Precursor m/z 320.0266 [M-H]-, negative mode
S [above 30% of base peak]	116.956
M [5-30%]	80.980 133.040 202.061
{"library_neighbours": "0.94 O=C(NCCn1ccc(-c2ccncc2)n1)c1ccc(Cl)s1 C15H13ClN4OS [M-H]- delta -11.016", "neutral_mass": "321.0339", "candidate_formulas": "C14H12ClN3O2S (0.0 ppm), C11H15NO6S2 (-0.6 ppm), C12H14ClFNO4P (+1.8 ppm), C8H13F2NO8S (+2.7 ppm), C8H16FNO7S2 (-4.2 ppm); 40 CHNOPSFCl formulas within 5 ppm", "formula": "C14H12ClN3O2S", "smiles": "O=C(NCCn1cc(-c2ccoc2)cn1)c1ccc(Cl)s1", "instrument": "Orbitrap ID-X", "collision_energy": "30% (normalized)"}
